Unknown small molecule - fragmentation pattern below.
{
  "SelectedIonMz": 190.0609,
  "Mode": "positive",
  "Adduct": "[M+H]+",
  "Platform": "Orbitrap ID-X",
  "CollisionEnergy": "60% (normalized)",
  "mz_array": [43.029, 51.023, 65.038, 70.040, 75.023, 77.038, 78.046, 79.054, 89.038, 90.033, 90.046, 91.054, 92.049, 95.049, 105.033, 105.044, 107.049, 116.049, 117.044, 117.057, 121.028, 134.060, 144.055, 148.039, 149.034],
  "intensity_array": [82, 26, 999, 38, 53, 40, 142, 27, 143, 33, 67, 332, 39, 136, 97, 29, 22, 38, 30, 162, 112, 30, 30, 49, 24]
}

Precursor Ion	C9H8N3O2+
Diagnostic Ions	105.033 = benzoyl; 77.038 = phenyl
Formula	C9H7N3O2
Rdbe	8
Groups	carboxylic acid, benzene ring
Name	3-(1H-1,2,3-triazol-1-yl)benzoic acid
Smiles	O=C(O)c1cccc(-n2ccnn2)c1
